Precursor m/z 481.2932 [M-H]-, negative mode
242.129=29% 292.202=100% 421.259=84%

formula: C26H38N6O3
fragments: 421.259 C25H33N4O2-, 292.202 C16H26N3O2-
class: Carboxylic acids and derivatives / Amino acids, peptides, and analogues
smiles: NC(=O)C(Cc1ccccc1)NC(=O)C(CCCN=C(N)N)NC(=O)C12CC3CC(CC(C3)C1)C2
instrument: Orbitrap ID-X
collision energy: NCE 45
